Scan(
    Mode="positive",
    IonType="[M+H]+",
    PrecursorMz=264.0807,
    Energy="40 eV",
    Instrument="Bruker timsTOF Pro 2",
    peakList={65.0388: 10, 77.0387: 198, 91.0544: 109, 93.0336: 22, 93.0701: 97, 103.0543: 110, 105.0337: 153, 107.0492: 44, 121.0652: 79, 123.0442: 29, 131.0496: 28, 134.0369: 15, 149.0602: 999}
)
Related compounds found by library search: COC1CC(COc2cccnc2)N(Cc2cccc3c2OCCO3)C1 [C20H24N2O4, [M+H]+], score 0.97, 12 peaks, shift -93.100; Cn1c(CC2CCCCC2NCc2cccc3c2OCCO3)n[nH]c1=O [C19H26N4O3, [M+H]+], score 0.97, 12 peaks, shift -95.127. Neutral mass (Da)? 263.0728. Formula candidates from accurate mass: C12H13N3O2S (+2.2 ppm), C10H15FNO4P (+4.4 ppm), C7H14ClN7S (+5.4 ppm); 29 CHNOPSFCl formulas within 10 ppm. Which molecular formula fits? C12H13N3O2S. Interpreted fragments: 149.0602 C9H9O2+; 105.0337 C7H5O+; 77.0387 C6H5+. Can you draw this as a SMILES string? Cc1nsc(NCc2cccc3c2OCCO3)n1. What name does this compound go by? N-[(2,3-dihydro-1,4-benzodioxin-5-yl)methyl]-3-methyl-1,2,4-thiadiazol-5-amine.
